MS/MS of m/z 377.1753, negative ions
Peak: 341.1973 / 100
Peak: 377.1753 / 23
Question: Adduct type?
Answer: [M+Cl]-
Question: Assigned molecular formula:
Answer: C19H26N4O2
Question: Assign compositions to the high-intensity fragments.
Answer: 341.1973 C19H25N4O2-
Question: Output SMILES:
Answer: CN(C)CCOc1ccc(NC(=O)c2n[nH]c3c2CCCCC3)cc1
Question: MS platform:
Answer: Orbitrap ID-X
Question: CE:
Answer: NCE 15
